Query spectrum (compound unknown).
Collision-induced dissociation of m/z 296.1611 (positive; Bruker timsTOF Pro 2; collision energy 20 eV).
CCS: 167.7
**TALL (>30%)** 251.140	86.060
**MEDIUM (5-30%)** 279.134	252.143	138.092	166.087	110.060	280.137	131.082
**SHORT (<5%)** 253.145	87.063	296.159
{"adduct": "[M+H]+", "precursor_ion": "C14H22N3O4+", "fragments": "279.134 C14H19N2O4+, 251.140 C13H19N2O3+, 166.087 C9H12NO2+, 138.092 C8H12NO+, 131.082 C5H11N2O2+, 110.060 C6H8NO+, 86.060 C4H8NO+", "formula": "C14H21N3O4", "groups": "amide; morpholine", "smiles": "CCc1noc(CC)c1CC(=O)N1CCOCC1C(N)=O"}
